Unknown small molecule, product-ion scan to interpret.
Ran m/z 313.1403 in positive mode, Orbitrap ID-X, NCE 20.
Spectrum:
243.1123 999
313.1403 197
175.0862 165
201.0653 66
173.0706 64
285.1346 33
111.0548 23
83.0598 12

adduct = [M+H]+
neutral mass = 312.1335
precursor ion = C15H17N6O2+
fragments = 243.1123 C14H15N2O2+; 201.0653 C11H9N2O2+; 175.0862 C10H11N2O+
formula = C15H16N6O2
rdbe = 11
groups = amide; benzene ring; pyridine
smiles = Cc1cc(=O)[nH]c2cc(NC(=O)CCCn3cnnn3)ccc12
